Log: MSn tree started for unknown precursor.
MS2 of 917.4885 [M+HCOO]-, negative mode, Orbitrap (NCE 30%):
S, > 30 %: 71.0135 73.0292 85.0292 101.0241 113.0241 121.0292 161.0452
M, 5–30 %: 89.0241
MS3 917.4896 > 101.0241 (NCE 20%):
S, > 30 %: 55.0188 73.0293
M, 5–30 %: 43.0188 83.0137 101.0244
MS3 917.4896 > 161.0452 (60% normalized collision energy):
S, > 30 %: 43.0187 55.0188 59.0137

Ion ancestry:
C49H73O16- -(C45H68O13)-> C4H5O3-
C49H73O16- -(C43H64O11)-> C6H9O5-
1. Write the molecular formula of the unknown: C48H72O14
2. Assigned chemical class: Lipids and lipid-like molecules > Prenol lipids > Triterpenoids
3. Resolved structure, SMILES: CC1(C)CC(OC(=O)c2ccccc2)C2(CO)C(O)CC3(C)C(=CCC4C5(C)CCC(OC6OCC(O)C(OC7OC(CO)C(O)C(O)C7O)C6O)C(C)(C)C5CCC43C)C2C1
4. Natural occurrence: Glochidion eriocarpum
